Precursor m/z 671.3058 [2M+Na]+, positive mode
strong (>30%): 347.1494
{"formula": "C18H20N4O2", "precursor_ion": "C36H40N8NaO4+", "instrument": "Bruker timsTOF Pro 2", "collision_energy": "20 eV", "ccs": "249.2"}
